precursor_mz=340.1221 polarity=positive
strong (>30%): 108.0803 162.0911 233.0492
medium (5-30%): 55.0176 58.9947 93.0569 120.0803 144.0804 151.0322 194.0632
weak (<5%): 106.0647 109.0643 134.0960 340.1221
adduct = [M+H]+
formula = C17H17N5OS
smiles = Cc1cccc(NC(=O)CCSc2nnnn2-c2ccccc2)c1
instrument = Orbitrap ID-X
collision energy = merged NCE 15/20/60
